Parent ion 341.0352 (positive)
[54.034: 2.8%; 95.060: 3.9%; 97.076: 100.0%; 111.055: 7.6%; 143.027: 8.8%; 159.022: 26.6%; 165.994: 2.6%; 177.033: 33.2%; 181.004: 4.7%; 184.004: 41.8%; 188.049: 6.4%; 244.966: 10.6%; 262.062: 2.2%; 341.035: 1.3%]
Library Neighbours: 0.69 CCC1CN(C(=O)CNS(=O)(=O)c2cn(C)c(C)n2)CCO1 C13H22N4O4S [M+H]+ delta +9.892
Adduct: [M+H]+
Formula: C10H11F3N4O2S2
Fragments: 244.966 C5H4F3N2O2S2+; 159.022 C5H7N2O2S+; 97.076 C5H9N2+
Smiles: Cc1cnn(C)c1S(=O)(=O)NCc1nc(C(F)(F)F)cs1
Instrument: Orbitrap ID-X
Collision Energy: NCE 30%
